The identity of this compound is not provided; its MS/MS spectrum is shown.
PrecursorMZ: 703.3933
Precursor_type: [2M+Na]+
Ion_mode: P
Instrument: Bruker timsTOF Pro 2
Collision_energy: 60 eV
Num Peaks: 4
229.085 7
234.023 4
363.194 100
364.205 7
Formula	C18H24N6O
Smiles	Cc1cc(C)n(-c2ccc(N3CCCC(C(=O)NC4CC4)C3)nn2)n1
